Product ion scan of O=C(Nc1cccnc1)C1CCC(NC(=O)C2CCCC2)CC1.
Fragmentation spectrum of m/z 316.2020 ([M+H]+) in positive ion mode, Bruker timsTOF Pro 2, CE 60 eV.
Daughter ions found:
[
68.050 53
69.070 205
77.039 28
78.034 510
79.055 111
81.070 260
83.086 97
93.045 39
95.061 999
108.081 33
109.065 28
114.091 50
121.040 358
126.092 346
149.070 59
203.117 48
]
CCS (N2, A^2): 181.5
